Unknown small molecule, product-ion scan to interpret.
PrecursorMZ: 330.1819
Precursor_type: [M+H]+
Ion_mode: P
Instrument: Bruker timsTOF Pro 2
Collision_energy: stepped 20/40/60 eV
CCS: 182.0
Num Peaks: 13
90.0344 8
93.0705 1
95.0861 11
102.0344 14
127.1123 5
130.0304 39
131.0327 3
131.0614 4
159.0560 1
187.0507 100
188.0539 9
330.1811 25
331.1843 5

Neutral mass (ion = [M+H]+): 330.1819 - 1.0073 = 329.1746 Da.
Within 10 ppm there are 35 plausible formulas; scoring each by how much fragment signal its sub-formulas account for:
C18H23N3O3 +2.1 ppm, 93%
C12H24N7O2P +5.2 ppm, 73%
C11H20FN9O2 +6.8 ppm, 93%
C16H22F3N3O +9.5 ppm, 73%
Equal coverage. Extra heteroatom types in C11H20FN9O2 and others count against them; C18H23N3O3 stands (+2.1 ppm, RDBE 9).
Reading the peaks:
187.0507 C10H7N2O2+, loss of C8H17NO
131.0614 C8H7N2+, loss of C10H17NO3
130.0304 C8H4NO+, loss of C10H20N2O2
127.1123 C8H15O+, loss of C10H9N3O2
102.0344 C7H4N+, loss of C11H20N2O3
95.0861 C7H11+, loss of C11H13N3O3
90.0344 C6H4N+, loss of C12H20N2O3
Proposed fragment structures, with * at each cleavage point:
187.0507 *C(=O)c1ccccc1-c1nc(C)no1
127.1123 *C1CC(C)(OC)C1(C)C
95.0861 *C1CC(*)(C)C1(C)C
These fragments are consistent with N-(3-methoxy-2,2,3-trimethylcyclobutyl)-2-(3-methyl-1,2,4-oxadiazol-5-yl)benzamide, C18H23N3O3 (COC1(C)CC(NC(=O)c2ccccc2-c2nc(C)no2)C1(C)C).
